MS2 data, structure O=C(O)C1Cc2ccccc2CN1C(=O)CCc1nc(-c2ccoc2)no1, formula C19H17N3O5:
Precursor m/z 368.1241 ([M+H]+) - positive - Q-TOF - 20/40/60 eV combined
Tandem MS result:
ms2 <- data.frame(m_z = c(105.0704, 120.0449, 130.0655, 132.0811, 135.0557, 163.0505, 191.0456, 260.0921),
  intensity = c(29, 26, 23, 91, 42, 70, 100, 35))
CCS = 185.0
